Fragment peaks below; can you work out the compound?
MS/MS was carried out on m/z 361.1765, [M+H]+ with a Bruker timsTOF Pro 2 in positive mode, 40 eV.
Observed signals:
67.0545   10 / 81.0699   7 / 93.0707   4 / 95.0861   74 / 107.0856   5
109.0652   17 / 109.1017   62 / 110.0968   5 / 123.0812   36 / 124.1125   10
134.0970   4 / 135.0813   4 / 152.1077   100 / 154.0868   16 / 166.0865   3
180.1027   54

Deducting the [M+H]+ adduct from the precursor gives 361.1765 - 1.0073 = 360.1692 Da.
Neutral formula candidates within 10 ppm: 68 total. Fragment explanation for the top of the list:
C12H24N8O3S 0.0 ppm, 100%
C16H25FN2O6 -1.2 ppm, 100%
C19H24N2O5 +1.9 ppm, 100%
C14H25ClN6O3 +4.3 ppm, 100%
C13H25N6O4P +4.8 ppm, 100%
Equal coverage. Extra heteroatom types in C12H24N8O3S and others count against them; C19H24N2O5 stands (+1.9 ppm, RDBE 9).
Subformula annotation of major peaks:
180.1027 C10H14NO2+, loss of C9H11NO3
152.1077 C9H14NO+, loss of C10H11NO4
123.0812 C8H11O+, loss of C11H14N2O4
109.1017 C8H13+, loss of C11H12N2O5
95.0861 C7H11+, loss of C12H14N2O5
Which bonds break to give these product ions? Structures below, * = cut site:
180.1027 *CN1C(=O)CC2(CCCCC2)C1=O
95.0861 *CC1(*)CCCCC1
The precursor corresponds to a C19H24N2O5 species with structure COc1cc(NC(=O)CN2C(=O)CC3(CCCCC3)C2=O)cc(OC)c1.
